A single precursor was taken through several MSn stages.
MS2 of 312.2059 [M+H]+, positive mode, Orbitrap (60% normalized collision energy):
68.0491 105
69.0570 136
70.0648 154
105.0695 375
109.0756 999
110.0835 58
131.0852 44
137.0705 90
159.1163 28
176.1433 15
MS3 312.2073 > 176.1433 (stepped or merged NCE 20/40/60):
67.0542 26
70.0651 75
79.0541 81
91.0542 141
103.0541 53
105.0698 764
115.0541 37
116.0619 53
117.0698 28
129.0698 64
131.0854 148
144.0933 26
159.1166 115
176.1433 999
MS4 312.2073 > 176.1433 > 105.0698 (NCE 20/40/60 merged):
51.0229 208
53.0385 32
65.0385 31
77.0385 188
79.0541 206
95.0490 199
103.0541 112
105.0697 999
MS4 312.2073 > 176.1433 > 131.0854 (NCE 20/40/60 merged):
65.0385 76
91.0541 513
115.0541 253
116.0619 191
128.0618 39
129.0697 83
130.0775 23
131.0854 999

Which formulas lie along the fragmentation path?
C19H26N3O+ -(C7H8N2O)-> C12H18N+ -(C4H9N)-> C8H9+
C19H26N3O+ -(C7H8N2O)-> C12H18N+ -(C2H7N)-> C10H11+
Question: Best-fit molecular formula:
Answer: C19H25N3O
Question: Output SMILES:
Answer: Cc1ccccc1CC1CCCN1C(=O)Cc1c(C)n[nH]c1C
